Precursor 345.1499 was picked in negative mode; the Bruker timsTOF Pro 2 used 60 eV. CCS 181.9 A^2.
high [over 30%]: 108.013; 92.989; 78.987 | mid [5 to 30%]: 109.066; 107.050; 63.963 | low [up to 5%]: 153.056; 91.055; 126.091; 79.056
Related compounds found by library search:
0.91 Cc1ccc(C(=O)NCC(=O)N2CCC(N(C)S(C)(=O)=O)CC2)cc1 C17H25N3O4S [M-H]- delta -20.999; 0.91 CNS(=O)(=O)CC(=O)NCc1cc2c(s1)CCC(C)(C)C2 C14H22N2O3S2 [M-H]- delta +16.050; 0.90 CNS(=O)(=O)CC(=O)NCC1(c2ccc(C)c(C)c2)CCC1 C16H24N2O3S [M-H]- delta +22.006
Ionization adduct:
[M-H]-
Q: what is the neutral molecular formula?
C15H26N2O5S
SMILES:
CN(C1CCN(C(=O)C2CCCC(C(=O)O)C2)CC1)S(C)(=O)=O
What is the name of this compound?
3-[4-(N-methylmethanesulfonamido)piperidine-1-carbonyl]cyclohexane-1-carboxylic acid
